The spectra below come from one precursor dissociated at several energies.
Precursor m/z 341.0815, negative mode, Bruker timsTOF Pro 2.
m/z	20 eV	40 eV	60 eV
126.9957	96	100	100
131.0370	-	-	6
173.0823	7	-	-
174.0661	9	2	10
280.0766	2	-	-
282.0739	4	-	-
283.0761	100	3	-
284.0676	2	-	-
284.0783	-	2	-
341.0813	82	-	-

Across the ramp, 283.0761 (C15H12ClN4-) is the base peak at the low end and 126.9957 (C6H4ClO-) at the high end.
{"adduct": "[M-H]-", "formula": "C17H15ClN4O2", "smiles": "Cn1cnnc1-c1cccc(NC(=O)COc2ccccc2Cl)c1"}
